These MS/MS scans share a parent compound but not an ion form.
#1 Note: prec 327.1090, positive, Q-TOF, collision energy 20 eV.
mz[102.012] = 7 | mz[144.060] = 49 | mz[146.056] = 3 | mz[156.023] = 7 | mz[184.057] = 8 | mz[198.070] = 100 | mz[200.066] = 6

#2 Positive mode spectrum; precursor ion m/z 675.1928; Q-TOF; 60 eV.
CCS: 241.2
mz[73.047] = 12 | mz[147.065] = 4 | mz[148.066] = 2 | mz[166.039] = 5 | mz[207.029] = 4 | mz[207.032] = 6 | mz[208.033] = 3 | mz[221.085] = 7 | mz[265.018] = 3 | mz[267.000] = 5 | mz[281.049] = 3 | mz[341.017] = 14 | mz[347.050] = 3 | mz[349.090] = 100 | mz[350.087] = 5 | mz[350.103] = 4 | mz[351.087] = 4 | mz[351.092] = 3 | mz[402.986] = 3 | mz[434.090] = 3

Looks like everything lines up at 326.1017 from 327.1090 as [M+H]+, 326.1018 from 675.1928 as [2M+Na]+ neutral.
Molecular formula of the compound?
C14H16F2N4OS
Main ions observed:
from the [2M+Na]+ precursor, 349.090 C14H16F2N4NaOS+
Best-matching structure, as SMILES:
CC(C)n1cnnc1SCCC(=O)Nc1cc(F)cc(F)c1
